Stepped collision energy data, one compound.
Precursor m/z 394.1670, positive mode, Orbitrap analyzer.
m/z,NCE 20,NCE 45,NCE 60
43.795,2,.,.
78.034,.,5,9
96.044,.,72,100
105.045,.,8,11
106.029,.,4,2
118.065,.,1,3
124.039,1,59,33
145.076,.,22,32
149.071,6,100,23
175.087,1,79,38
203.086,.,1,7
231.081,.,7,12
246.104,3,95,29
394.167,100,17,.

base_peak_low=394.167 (C21H21FN5O2+); base_peak_high=96.044 (C5H6NO+)
1. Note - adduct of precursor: [M+H]+
2. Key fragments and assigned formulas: 246.104 C13H13FN3O+, 175.087 C10H11N2O+, 149.071 C8H9N2O+, 145.076 C9H9N2+, 105.045 C6H5N2+, 96.044 C5H6NO+
3. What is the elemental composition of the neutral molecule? C21H20FN5O2
4. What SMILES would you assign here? COc1ccc(-c2ncnc(N3CCN(C(=O)c4ccccn4)CC3)c2F)cc1
